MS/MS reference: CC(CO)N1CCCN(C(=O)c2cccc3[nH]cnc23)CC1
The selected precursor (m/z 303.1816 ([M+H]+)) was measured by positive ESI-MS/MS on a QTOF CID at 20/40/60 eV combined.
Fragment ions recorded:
strong (>30%): 117.0450 145.0409 303.1824
medium (5-30%): 90.0343 159.1496 202.0979 228.1134
weak (<5%): 116.1074 141.1390 144.0559 188.0819 285.1717
CCS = 167.8
